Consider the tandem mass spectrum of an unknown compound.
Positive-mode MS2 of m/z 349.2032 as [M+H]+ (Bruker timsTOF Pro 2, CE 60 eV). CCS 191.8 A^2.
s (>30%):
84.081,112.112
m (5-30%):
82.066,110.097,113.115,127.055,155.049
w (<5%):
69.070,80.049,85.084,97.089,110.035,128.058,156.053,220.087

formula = C21H24N4O
smiles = CCN1CCC(n2nccc2NC(=O)c2ccc3ccccc3c2)CC1
